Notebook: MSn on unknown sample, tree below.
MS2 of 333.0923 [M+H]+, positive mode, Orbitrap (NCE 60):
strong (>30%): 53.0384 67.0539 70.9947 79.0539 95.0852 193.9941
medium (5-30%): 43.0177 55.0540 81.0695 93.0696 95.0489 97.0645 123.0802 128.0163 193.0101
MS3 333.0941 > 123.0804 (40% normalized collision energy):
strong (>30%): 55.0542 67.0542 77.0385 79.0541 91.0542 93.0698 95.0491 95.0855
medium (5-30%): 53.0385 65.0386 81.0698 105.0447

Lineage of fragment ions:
C13H21N2O4S2+ -(C5H10N2O3S2)-> C8H11O+
{"formula": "C13H20N2O4S2", "smiles": "Cc1nc(S(=O)(=O)NC(=O)CCC2CCOCC2)sc1C"}
